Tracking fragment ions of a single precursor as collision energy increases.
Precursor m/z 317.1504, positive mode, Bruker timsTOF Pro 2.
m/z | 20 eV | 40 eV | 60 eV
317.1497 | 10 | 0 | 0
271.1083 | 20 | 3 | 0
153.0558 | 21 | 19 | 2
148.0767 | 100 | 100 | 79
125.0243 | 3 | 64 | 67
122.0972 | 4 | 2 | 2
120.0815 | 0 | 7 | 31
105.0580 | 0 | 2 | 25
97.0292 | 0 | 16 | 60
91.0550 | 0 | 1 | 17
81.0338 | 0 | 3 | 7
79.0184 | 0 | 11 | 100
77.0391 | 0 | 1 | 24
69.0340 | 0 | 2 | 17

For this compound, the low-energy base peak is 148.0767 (C9H10NO+) and the high-energy base peak is 79.0184 (C5H3O+).
1. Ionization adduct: [M+H]+
2. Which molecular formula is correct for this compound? C17H20N2O4
3. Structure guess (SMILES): c1cc(N(C)C)ccc1C(=O)NCc1ccc(C(=O)OCC)o1
